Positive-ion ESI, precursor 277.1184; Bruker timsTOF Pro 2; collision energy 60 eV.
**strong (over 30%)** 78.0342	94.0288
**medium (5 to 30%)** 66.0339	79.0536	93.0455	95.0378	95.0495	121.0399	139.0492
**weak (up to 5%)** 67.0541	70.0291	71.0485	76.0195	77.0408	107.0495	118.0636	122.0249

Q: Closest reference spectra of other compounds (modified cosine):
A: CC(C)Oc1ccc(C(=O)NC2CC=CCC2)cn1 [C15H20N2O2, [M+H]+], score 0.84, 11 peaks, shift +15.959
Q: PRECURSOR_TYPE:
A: [M+H]+
Q: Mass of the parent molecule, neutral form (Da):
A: 276.1110
Q: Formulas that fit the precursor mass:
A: C14H16N2O4 (+0.4 ppm), C11H20ClF3O2 (+2.6 ppm), C14H19ClF2O (+6.8 ppm); 24 CHNOPSFCl formulas within 10 ppm
Q: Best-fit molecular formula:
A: C14H16N2O4
Q: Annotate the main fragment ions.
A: 95.0378 C5H5NO+, 94.0288 C5H4NO+, 78.0342 C5H4N+
Q: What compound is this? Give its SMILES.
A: COCC(NC(=O)c1ccc(O)nc1)c1ccc(C)o1
